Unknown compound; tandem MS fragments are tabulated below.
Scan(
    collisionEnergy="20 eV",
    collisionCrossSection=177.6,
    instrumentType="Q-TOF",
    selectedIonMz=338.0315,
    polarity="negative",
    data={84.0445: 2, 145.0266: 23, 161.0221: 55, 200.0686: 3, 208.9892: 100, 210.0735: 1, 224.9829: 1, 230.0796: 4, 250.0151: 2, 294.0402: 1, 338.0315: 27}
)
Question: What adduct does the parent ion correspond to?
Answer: [M-H]-
Question: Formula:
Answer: C12H12F3NO5S
Question: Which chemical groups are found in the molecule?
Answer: carboxylic acid, sulfonamide, benzene ring, morpholine, trifluoromethyl
Question: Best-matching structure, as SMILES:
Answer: O=C(O)C1COCCN1S(=O)(=O)c1ccc(C(F)(F)F)cc1
